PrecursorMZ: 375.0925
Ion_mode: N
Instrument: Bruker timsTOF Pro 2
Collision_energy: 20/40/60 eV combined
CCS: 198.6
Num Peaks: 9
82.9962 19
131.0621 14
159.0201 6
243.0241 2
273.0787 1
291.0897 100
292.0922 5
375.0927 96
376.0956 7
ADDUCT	[M-H]-
NEUTRAL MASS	376.0994
CANDIDATE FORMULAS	C20H16N4O2S (+1.0 ppm), C17H17FN4O3S (-2.0 ppm), C13H19F3O9 (+4.4 ppm), C11H24N2O8S2 (+6.3 ppm), C14H14FN8O2P (+9.7 ppm); 145 CHNOPSFCl formulas within 10 ppm
FORMULA	C20H16N4O2S
GROUPS	amide, benzene ring, pyridine, thiophene, imidazole
SMILES	c1c(NC(=O)c2cn3ccc(C)cc3n2)cccc1NC(=O)c1cccs1
NAME	7-methyl-N-[3-(thiophene-2-amido)phenyl]imidazo[1,2-a]pyridine-2-carboxamide
